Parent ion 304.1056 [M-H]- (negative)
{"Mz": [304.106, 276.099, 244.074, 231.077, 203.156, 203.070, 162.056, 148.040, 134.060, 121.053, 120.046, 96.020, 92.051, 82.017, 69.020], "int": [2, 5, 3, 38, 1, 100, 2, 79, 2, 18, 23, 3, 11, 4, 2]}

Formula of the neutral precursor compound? C13H15N5O4
What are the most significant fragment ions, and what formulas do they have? 148.040 C8H6NO2-; 120.046 C7H6NO-; 92.051 C6H6N-
Putative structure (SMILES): C(=O)(COc1ccc(NC(=O)Cn2cnnn2)c(C)c1)OC
Which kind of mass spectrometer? Bruker timsTOF Pro 2
CE: stepped 20/40/60 eV
CCS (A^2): 176.2
